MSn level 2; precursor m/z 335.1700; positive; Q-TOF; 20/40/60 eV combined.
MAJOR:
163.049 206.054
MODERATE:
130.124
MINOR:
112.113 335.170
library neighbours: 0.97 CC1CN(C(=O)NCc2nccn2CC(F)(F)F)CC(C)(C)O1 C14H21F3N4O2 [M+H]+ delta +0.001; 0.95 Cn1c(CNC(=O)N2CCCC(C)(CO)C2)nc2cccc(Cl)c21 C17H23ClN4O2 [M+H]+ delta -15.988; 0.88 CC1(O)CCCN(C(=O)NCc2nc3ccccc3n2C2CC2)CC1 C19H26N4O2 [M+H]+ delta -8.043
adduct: [M+H]+
formula: C14H21F3N4O2
precursor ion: C14H22F3N4O2+
fragments: 206.054 C7H7F3N3O+, 163.049 C6H6F3N2+, 130.124 C7H16NO+
smiles: CCC1CN(C(=O)NCc2nccn2CC(F)(F)F)CC(C)O1
